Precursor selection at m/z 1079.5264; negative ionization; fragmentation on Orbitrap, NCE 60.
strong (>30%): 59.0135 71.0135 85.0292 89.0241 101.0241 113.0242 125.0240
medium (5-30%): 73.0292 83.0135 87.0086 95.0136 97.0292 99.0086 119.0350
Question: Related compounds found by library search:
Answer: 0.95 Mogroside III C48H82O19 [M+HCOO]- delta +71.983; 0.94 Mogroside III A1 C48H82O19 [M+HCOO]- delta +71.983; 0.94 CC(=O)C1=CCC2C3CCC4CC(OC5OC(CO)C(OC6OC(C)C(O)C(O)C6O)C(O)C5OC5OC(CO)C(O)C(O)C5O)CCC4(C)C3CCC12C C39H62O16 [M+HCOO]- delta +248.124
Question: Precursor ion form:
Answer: [M+HCOO]-
Question: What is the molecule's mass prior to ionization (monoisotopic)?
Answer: 1034.5298
Question: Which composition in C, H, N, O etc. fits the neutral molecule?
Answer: C50H82O22
Question: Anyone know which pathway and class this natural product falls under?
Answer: Terpenoids > Steroids > Spirostane steroids
Question: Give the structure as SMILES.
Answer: CC1CCC2(OC1)OC1CC3C4CCC5CC(OC6OC(CO)C(OC7OC(COC8OCC(O)C(O)C8O)C(OC8OC(CO)C(O)C(O)C8O)C(O)C7O)C(O)C6O)CCC5(C)C4CCC3(C)C1C2C
Question: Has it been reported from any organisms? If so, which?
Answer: Asparagus filicinus
